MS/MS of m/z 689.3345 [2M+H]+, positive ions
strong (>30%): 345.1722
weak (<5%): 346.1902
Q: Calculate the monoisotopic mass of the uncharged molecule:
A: 344.1649
Q: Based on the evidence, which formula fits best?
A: C18H21FN4O2
Q: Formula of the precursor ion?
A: C36H43F2N8O4+
Q: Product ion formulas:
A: 345.1722 C18H22FN4O2+
Q: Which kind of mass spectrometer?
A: Bruker timsTOF Pro 2
Q: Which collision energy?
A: 40 eV
Q: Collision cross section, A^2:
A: 261.5
